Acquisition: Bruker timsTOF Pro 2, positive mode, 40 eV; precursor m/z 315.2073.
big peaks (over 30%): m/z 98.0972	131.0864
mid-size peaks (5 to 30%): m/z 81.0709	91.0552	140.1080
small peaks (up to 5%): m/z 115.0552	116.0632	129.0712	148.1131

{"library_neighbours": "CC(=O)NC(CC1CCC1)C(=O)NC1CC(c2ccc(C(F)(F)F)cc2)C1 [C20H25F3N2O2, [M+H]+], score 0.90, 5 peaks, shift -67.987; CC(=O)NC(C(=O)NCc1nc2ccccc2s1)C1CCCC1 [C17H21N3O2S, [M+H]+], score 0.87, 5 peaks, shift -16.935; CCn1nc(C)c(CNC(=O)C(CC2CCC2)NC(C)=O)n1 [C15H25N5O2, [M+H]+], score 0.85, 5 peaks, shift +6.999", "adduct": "[M+H]+", "neutral_mass": "314.1994", "candidate_formulas": "C14H29F3N2S (-1.1 ppm), C16H27FN2O3 (-1.7 ppm), C19H26N2O2 (+1.9 ppm), C12H23FN8O (+6.8 ppm); 18 CHNOPSFCl formulas within 10 ppm", "formula": "C19H26N2O2", "smiles": "C1C(NC(=O)C(CC2CCC2)NC(C)=O)CC1c1ccccc1"}
